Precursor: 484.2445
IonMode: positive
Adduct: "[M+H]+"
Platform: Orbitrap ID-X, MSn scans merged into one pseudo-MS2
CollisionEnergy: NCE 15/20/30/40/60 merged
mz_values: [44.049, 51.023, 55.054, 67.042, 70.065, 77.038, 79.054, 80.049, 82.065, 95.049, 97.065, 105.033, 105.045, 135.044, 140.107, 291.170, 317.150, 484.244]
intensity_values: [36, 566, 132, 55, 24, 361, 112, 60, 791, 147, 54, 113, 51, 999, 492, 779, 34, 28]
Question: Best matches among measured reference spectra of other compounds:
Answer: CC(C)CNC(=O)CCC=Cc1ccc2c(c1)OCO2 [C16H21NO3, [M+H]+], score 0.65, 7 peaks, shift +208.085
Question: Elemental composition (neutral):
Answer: C26H33N3O6
Question: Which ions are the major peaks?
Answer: 291.170 C16H23N2O3+, 135.044 C8H7O2+, 82.065 C5H8N+
Question: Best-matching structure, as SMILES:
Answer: CCOC(=O)c1c(C)[nH]c(C(=O)N2CCC(C(C)C(=O)NCc3ccc4c(c3)OCO4)CC2)c1C
